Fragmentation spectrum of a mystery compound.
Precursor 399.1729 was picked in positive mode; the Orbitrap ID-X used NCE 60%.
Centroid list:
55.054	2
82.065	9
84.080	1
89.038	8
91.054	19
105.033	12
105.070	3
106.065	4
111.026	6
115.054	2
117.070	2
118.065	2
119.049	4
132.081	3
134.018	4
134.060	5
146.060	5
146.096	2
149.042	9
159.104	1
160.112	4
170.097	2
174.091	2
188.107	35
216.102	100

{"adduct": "[M+H]+", "neutral_mass": "398.1664", "precursor_ion": "C22H27N2O3S+", "fragments": "216.102 C13H14NO2+; 188.107 C12H14NO+; 149.042 C9H9S+; 111.026 C6H7S+; 105.033 C7H5O+; 91.054 C7H7+; 89.038 C7H5+; 82.065 C5H8N+", "diagnostic_ions": "105.033 = benzoyl, 91.054 = benzyl/tropylium", "formula": "C22H26N2O3S", "rdbe": "11", "groups": "amide, lactam, benzene ring, thiophene", "smiles": "CC1(CNC(=O)c2ccc(CN3CCCCC3=O)cc2)OCCc2sccc21", "name": "N-({4-methyl-4H,6H,7H-thieno[3,2-c]pyran-4-yl}methyl)-4-[(2-oxopiperidin-1-yl)methyl]benzamide"}
